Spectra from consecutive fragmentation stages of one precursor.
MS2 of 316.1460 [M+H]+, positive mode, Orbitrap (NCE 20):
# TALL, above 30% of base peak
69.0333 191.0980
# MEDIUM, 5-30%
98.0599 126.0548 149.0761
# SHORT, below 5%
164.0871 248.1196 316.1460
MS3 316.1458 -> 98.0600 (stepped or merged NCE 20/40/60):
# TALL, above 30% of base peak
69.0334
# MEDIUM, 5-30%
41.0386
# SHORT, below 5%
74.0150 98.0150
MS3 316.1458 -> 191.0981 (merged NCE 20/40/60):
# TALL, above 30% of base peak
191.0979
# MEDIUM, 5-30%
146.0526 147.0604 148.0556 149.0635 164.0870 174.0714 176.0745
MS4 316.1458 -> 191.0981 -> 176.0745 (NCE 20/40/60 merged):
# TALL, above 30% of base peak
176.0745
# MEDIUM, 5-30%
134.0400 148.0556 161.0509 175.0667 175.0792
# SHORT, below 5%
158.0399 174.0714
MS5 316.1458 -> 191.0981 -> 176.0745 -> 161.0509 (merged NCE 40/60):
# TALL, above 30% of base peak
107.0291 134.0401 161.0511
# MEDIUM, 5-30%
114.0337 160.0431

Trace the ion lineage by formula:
C17H19FN3O2+ -(C12H11FN2O)-> C5H8NO+
C17H19FN3O2+ -(C6H7NO2)-> C11H12FN2+ -(CH3)-> C10H9FN2+ -(CH3)-> C9H6FN2+
Anyone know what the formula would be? C17H18FN3O2. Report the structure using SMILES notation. Cc1ccc(F)cc1C1(c2noc(CNC(=O)C3CC3)n2)CC1. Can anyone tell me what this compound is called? N-({3-[1-(5-fluoro-2-methylphenyl)cyclopropyl]-1,2,4-oxadiazol-5-yl}methyl)cyclopropanecarboxamide.
